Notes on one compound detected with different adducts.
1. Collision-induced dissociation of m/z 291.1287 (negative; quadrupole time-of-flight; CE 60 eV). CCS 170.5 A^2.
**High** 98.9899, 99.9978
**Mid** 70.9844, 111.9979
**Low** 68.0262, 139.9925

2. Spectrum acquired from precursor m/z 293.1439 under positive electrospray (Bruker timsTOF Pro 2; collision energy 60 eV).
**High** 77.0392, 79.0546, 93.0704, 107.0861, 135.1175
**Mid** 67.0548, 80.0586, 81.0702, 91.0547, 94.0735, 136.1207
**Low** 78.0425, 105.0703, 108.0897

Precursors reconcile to 292.1360 from 291.1287 as [M-H]-, 292.1366 from 293.1439 as [M+H]+.
{"formula": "C14H20N4OS", "fragments": "from the [M-H]- precursor, 139.9925 C4H2N3OS-; 111.9979 C3H2N3S-; 99.9978 C2H2N3S-; 70.9844 C2HNS-; 68.0262 C2H2N3-", "smiles": "O=C(CSc1nnc[nH]1)NC12CC3CC(CC(C3)C1)C2"}
